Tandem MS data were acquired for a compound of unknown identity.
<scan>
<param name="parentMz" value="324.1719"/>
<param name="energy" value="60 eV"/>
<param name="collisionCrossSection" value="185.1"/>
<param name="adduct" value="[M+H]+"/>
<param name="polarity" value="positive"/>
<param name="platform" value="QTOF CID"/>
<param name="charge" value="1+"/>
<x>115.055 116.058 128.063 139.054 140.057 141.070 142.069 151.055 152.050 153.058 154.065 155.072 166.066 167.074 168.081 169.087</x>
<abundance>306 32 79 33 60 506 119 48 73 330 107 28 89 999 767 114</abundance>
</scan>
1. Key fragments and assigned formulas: 168.081 C12H10N+; 167.074 C12H9N+; 166.066 C12H8N+; 153.058 C11H7N+; 152.050 C11H6N+; 151.055 C12H7+; 140.057 C6H8N2O2+; 139.054 C11H7+
2. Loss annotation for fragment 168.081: C7H12N2O2
3. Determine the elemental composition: C19H21N3O2
4. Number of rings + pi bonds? 11
5. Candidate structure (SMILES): CNC(=O)C1CCCN1C(=O)c1cncc(-c2ccc(C)cc2)c1
